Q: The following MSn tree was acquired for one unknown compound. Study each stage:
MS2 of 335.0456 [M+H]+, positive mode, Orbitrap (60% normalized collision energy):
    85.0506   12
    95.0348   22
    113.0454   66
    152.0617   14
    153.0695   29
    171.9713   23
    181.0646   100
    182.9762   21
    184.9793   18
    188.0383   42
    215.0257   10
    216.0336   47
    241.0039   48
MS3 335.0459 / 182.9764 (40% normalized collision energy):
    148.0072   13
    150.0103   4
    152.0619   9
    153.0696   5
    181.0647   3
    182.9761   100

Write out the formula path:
C15H13Cl2N4O+, minus C6H8N4O gives C9H5Cl2+
Question: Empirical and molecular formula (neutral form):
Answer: C15H12Cl2N4O
Question: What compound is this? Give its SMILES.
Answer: Clc1ccc(C2CC(c3ccco3)n3ncnc3N2)cc1Cl
